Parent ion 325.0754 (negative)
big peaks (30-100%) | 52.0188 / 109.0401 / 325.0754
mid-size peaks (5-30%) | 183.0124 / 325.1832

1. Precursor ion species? [M-H]-
2. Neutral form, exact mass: 326.0837
3. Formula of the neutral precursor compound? C16H14N4O2S
4. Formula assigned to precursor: C16H13N4O2S-
5. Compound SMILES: Cn1nc(C(=O)NCc2cccnc2-c2cccs2)ccc1=O
6. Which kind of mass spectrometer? Orbitrap ID-X
7. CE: NCE 20/30/60 merged
